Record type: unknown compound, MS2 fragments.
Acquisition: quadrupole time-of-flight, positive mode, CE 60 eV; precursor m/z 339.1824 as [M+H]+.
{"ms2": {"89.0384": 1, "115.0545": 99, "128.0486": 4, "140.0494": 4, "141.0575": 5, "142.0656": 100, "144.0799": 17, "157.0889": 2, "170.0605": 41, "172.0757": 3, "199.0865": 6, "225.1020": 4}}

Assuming [M+H]+, subtracting the adduct gives 339.1824 - 1.0073 = 338.1751 Da for the neutral.
formula_candidates=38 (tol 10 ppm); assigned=C19H22N4O2; error=+2.5 ppm; rdbe=11
MS2 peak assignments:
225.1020 C14H13N2O+, loss of C5H10N2O
199.0865 C12H11N2O+, loss of C7H12N2O
170.0605 C11H8NO+, loss of C8H15N3O
144.0799 C10H10N+, loss of C9H13N3O2
142.0656 C10H8N+, loss of C9H15N3O2
141.0575 C10H7N+, loss of C9H16N3O2
140.0494 C10H6N+, loss of C9H17N3O2
On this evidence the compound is 1-[1-(2-methylquinoline-6-carbonyl)piperidin-3-yl]imidazolidin-2-one (C19H22N4O2), SMILES Cc1ccc2cc(C(=O)N3CCCC(N4CCNC4=O)C3)ccc2n1.
